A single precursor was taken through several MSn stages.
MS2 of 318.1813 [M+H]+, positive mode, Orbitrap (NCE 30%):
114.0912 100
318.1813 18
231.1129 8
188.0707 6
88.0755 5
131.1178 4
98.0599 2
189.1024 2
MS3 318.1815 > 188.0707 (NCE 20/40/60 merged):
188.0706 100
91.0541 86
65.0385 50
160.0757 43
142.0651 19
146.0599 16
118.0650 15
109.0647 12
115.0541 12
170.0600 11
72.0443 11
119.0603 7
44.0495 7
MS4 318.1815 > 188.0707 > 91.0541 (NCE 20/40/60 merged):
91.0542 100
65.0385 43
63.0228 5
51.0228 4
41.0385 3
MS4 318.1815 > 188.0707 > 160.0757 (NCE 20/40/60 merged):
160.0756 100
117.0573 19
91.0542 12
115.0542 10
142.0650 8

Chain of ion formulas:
C17H24N3O3+ -(C6H14N2O)-> C11H10NO2+ -(C4H3NO2)-> C7H7+
C17H24N3O3+ -(C6H14N2O)-> C11H10NO2+ -(CO)-> C10H10NO+
{"formula": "C17H23N3O3", "smiles": "Cc1ccc(N2C(=O)CC(NCCN3CCOCC3)C2=O)cc1"}
